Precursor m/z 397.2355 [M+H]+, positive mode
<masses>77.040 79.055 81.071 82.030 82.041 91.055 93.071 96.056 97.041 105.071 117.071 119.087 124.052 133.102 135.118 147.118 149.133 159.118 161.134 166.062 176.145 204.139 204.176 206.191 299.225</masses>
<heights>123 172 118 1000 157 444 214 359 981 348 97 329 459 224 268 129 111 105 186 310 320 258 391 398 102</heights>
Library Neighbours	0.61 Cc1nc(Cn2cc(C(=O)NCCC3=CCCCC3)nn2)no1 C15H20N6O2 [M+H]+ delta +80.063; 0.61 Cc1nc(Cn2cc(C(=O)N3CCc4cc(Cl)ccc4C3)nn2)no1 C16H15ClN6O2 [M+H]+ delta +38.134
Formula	C21H28N6O2
Precursor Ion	C21H29N6O2+
Fragments	206.191 C14H24N+; 204.176 C14H22N+; 176.145 C12H18N+; 135.118 C10H15+; 119.087 C9H11+; 105.071 C8H9+; 97.041 C4H5N2O+; 82.030 C4H4NO+
Smiles	Cc1nc(Cn2cc(C(=O)N3CCC4(CC3)C3CC5CC(C3)CC4C5)nn2)no1
Instrument	Bruker timsTOF Pro 2
Collision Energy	60 eV
Ccs	201.5
